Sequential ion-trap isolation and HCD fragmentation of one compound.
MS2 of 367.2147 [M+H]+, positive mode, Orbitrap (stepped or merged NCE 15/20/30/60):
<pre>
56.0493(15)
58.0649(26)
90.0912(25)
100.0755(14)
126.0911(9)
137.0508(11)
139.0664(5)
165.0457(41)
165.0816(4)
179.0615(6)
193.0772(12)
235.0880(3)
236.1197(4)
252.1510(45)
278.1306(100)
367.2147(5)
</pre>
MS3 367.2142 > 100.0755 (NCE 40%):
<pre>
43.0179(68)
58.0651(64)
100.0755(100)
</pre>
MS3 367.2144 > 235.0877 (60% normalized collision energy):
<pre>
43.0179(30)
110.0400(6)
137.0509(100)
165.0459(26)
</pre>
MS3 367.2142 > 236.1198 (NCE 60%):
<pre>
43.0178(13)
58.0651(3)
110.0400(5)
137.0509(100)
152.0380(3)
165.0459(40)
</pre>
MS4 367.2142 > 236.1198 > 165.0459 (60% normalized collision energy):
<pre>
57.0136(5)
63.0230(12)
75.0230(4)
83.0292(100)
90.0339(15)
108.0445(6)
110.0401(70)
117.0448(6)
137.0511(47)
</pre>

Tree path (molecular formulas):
C18H28FN4O3+ -(C13H18FN3O2)-> C5H10NO+
C18H28FN4O3+ -(C6H16N2O)-> C12H12FN2O2+
C18H28FN4O3+ -(C6H13NO2)-> C12H15FN3O+ -(C4H9N)-> C8H6FN2O+
Predicted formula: C18H27FN4O3. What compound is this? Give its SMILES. CC(=O)N1CCCN(c2ccc(F)cc2NC(=O)NC(C)(C)CO)CC1.
